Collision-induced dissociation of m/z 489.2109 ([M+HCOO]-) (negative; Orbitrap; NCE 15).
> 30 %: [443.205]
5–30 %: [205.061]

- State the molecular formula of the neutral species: C21H28N6O5
- Losses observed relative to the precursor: CH2O2 (formic acid from the adduct) to 443.205
- Any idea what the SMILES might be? CCC(NC(=O)Nc1cnn(CC(=O)N2CC(C)OC(C)C2)c1)c1cccc([N+](=O)[O-])c1
